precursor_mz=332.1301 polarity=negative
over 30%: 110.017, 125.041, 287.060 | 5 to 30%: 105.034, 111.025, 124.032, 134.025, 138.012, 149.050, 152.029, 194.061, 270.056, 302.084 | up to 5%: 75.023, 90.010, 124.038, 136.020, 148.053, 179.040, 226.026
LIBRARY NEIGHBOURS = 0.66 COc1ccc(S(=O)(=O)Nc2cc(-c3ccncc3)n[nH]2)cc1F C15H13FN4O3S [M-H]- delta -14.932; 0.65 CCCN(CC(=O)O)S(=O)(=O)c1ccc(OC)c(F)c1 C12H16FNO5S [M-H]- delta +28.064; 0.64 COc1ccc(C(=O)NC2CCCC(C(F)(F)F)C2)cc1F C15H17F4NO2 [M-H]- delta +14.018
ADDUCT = [M-H]-
FORMULA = C18H20FNO4
PRECURSOR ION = C18H19FNO4-
FRAGMENTS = 302.084 C16H13FNO4-; 138.012 C7H3FO2-; 134.025 C7H4NO2-; 125.041 C7H6FO-; 124.032 C7H5FO-; 111.025 C6H4FO-; 110.017 C6H3FO-; 105.034 C7H5O-
SMILES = COc1ccc(OC)c(C(C)NC(=O)c2ccc(OC)c(F)c2)c1
INSTRUMENT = Bruker timsTOF Pro 2
COLLISION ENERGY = 40 eV
CCS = 183.5
